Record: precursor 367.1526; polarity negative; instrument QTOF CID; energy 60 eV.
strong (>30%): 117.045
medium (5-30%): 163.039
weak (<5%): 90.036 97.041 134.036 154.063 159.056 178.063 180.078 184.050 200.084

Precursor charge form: [M-H]-. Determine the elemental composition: C18H20N6O3. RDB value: 12. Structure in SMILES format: C1C(NC(=O)c2ccn3nccc3c2)CCN1c1cc(=O)n(C)c(=O)n1C.
